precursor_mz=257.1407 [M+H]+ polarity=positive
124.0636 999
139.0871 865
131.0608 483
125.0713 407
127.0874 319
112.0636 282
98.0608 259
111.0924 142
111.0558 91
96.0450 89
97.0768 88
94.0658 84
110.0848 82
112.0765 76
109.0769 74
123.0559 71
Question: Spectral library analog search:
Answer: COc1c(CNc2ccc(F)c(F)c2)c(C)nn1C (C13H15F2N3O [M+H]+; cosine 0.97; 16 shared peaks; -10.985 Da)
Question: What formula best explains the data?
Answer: C14H16N4O
Question: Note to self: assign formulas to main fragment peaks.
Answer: 139.0871 C7H11N2O+; 131.0608 C8H7N2+; 127.0874 C6H11N2O+; 125.0713 C6H9N2O+; 124.0636 C6H8N2O+
Question: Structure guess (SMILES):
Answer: COc1c(CNc2ccc(C#N)cc2)c(C)nn1C
Question: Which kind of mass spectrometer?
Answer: Bruker timsTOF Pro 2
Question: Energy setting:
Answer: 40 eV
